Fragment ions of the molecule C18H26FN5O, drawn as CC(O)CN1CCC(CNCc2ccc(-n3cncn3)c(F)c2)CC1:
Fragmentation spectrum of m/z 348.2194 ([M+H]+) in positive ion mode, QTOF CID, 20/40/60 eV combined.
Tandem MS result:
strong (>30%): 156.139 [C9H18NO+] 348.220 [C18H27FN5O+]
medium (5-30%): 98.097 [C6H12N+] 149.051 122.040 [C7H5FN+] 176.062 [C9H7FN3+]
weak (<5%): 138.128 [C9H16N+] 102.034 [C7H4N+]
